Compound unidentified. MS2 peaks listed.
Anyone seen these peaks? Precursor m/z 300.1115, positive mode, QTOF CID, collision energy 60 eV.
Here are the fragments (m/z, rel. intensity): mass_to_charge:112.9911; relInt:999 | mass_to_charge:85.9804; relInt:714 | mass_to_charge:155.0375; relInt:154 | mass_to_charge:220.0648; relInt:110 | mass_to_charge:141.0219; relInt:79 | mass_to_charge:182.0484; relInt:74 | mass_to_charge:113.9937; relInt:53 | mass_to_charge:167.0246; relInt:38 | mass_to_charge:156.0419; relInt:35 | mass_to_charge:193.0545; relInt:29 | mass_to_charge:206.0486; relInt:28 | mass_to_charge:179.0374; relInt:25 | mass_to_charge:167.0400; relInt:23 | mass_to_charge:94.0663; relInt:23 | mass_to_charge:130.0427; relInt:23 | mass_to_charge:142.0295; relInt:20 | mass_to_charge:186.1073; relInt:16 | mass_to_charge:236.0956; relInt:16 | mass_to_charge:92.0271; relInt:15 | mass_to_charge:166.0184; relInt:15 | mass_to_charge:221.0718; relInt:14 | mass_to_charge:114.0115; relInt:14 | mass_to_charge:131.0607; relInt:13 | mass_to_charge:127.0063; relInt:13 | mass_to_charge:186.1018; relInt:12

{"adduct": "[M+H]+", "formula": "C13H18ClN3O3", "rdbe": "6", "groups": "carboxylic acid; amide; pyrimidine; aryl chloride", "smiles": "CC(C)c1ncc(Cl)c(C(=O)NCC(C)(C)C(=O)O)n1"}
